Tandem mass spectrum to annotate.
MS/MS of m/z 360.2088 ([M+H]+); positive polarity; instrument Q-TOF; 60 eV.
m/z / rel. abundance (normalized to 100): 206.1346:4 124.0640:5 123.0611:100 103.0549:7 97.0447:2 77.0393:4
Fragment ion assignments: 206.1346 C13H17FN+; 123.0611 C8H8F+. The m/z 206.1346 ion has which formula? C13H17FN+. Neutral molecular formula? C20H26FN3O2. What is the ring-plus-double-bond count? 9. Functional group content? tertiary amine; benzene ring; piperidine; aryl fluoride. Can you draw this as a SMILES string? N1(Cc2cc(C)ccc2F)CCCCC1c1nnc(C2CCOCC2)o1.
